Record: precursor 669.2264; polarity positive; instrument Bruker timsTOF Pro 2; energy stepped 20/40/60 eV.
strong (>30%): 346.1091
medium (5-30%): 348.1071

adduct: [2M+Na]+
neutral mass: 323.1191
formula: C16H21NO4S
